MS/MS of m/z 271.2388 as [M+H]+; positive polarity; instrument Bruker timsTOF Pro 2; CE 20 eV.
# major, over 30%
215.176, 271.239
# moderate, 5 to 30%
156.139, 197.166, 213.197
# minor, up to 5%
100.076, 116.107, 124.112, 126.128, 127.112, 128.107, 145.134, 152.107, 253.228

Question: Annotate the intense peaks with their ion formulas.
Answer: 215.176 C11H23N2O2+; 213.197 C12H25N2O+; 197.166 C11H21N2O+
Question: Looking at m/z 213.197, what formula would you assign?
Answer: C12H25N2O+
Question: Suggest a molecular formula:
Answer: C15H30N2O2
Question: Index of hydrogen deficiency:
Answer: 2
Question: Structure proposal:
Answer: N(CC)C(=O)C(C)(C)CNC1CC(C)(C)OC1(C)C
